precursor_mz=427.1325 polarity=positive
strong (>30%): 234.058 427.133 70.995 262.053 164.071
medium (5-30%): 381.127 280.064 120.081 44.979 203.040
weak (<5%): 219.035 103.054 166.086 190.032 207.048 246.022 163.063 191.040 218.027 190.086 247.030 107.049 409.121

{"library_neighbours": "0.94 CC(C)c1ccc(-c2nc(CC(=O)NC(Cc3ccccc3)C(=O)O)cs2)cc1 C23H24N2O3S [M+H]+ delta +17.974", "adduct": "[M+H]+", "neutral_mass": "426.1249", "candidate_formulas": "C22H22N2O5S (+0.7 ppm), C21H20FN4O3P (-1.1 ppm), C11H23Cl2F3N8O2 (-4.9 ppm); 122 CHNOPSFCl formulas within 5 ppm", "formula": "C22H22N2O5S", "precursor_ion": "C22H23N2O5S+", "fragments": "381.127 C21H21N2O3S+, 262.053 C13H12NO3S+, 234.058 C12H12NO2S+, 219.035 C11H9NO2S+, 203.040 C11H9NOS+, 164.071 C9H10NO2+, 120.081 C8H10N+, 103.054 C8H7+", "diagnostic_ions": "120.081 = phenylalanine immonium", "smiles": "COc1ccc(-c2nc(CC(=O)NC(Cc3ccccc3)C(=O)O)cs2)cc1OC", "instrument": "Orbitrap ID-X", "collision_energy": "NCE 20/30/60 merged"}
